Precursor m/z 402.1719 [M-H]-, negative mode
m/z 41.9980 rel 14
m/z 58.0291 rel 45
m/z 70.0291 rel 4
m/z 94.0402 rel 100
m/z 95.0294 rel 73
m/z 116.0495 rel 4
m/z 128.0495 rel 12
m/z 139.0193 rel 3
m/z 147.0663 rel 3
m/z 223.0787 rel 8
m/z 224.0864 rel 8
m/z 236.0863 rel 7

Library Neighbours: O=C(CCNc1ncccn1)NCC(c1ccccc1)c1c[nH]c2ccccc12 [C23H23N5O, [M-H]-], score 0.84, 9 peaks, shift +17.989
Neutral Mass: 403.1808
Formula: C23H22FN5O
Fragments: 236.0863 C16H11FN-; 224.0864 C15H11FN-; 223.0787 C15H10FN-; 128.0495 C9H6N-; 95.0294 C6H4F-; 94.0402 C4H4N3-; 58.0291 C2H4NO-; 41.9980 CNO-
Smiles: O=C(CCNc1ncccn1)NCC(c1ccc(F)cc1)c1c[nH]c2ccccc12
Instrument: Orbitrap ID-X
Collision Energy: NCE 60%
